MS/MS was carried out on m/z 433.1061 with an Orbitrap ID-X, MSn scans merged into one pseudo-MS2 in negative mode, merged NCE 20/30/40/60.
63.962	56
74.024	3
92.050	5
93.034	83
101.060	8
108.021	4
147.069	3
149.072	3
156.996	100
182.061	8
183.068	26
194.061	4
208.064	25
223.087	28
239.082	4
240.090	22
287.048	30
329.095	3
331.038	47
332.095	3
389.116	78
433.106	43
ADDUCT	[M-H]-
NEUTRAL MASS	434.1148
CANDIDATE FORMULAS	C19H17F3N6OS (-0.7 ppm), C15H16FN10O3P (+1.2 ppm), C12H23F5N2O7S (-2.8 ppm), C20H22N2O7S (-3.2 ppm), C12H23FN4O10S (+3.4 ppm); 142 CHNOPSFCl formulas within 5 ppm
FORMULA	C20H22N2O7S
PRECURSOR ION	C20H21N2O7S-
CLASS	Benzoic acids and derivatives
SMILES	CC(C)(C)C(=O)Oc1ccc(S(=O)(=O)Nc2ccccc2C(=O)NCC(=O)O)cc1
NAME	Sivelestat
